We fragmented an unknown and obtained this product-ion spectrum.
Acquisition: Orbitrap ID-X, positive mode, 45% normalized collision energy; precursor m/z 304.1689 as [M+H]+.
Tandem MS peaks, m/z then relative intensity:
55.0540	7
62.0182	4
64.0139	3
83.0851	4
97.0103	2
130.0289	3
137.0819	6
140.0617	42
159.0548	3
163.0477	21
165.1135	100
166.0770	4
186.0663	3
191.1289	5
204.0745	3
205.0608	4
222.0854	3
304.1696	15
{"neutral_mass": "303.1608", "precursor_ion": "C14H19FN7+", "fragments": "130.0289 C6H2N4+", "formula": "C14H18FN7", "rdbe": "9", "groups": "aniline nitrogen; piperazine; pyrimidine; aryl fluoride", "smiles": "CCNc1ccnc(N2CCN(c3ncc(F)cn3)CC2)n1"}
